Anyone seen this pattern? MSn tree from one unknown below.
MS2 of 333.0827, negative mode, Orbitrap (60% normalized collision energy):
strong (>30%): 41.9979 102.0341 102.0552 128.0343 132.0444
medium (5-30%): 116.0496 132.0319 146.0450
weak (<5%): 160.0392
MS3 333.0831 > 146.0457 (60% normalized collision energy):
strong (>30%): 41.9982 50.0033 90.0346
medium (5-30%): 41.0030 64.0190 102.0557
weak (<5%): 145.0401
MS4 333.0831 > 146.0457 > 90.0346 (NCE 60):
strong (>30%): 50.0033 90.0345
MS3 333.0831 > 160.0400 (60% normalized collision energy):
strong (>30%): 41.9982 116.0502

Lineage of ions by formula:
C14H13N4O6- -(C9H5N3O2)-> C5H8NO4-
{"adduct": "[M-H]-", "formula": "C14H14N4O6", "smiles": "O=C(O)CCC(NC(=O)Cn1nnc2ccccc2c1=O)C(=O)O"}
